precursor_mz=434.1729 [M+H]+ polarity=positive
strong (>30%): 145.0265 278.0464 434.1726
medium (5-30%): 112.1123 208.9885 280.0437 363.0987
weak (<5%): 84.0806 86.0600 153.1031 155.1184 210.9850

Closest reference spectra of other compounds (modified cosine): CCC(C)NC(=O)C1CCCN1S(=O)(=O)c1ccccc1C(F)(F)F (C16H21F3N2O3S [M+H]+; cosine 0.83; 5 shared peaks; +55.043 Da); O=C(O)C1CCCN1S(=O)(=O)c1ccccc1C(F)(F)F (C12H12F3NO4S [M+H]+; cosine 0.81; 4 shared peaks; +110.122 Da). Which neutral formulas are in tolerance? C19H26F3N3O3S (+2.1 ppm), C17H37ClNO3PS2 (+3.5 ppm), C18H34ClF2NO2S2 (-7.2 ppm); 164 CHNOPSFCl formulas within 10 ppm. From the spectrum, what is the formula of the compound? C19H26F3N3O3S. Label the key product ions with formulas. 278.0464 C11H11F3NO2S+, 208.9885 C7H4F3O2S+, 145.0265 C7H4F3+. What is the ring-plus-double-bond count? 7. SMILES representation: CC(CN1CCCC1)NC(=O)C1CCCN1S(=O)(=O)c1ccccc1C(F)(F)F. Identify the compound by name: N-[(2S)-1-(pyrrolidin-1-yl)propan-2-yl]-1-[2-(trifluoromethyl)benzenesulfonyl]pyrrolidine-2-carboxamide. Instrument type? Bruker timsTOF Pro 2. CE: stepped 20/40/60 eV. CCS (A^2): 187.2.
